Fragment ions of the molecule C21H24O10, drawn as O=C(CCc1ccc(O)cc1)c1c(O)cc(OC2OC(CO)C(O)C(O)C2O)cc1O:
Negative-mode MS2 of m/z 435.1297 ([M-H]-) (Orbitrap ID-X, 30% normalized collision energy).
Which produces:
167.0344 238 C8H7O4-
191.0343 56 C10H7O4-
209.0448 57 C10H9O5-
221.0447 24 C11H9O5-
273.0757 999 C15H13O5-
297.0755 144 C17H13O5-
315.0861 58 C17H15O6-
